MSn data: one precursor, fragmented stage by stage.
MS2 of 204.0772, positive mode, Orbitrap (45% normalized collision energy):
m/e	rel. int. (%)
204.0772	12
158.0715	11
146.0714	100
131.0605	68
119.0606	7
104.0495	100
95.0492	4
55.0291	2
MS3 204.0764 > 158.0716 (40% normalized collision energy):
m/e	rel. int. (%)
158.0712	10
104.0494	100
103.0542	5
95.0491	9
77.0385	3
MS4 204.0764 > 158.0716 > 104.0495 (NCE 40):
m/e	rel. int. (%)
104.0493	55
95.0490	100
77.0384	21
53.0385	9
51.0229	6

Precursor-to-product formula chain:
C10H10N3O2+ -(CH2O2)-> C9H8N3+ -(C2H2N2)-> C7H6N+
1. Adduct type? [M+H]+
2. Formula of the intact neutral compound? C10H9N3O2
3. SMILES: n1c(-c2ccccc2)ncn1CC(=O)O
4. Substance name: 2-(3-phenyl-1H-1,2,4-triazol-1-yl)acetic acid
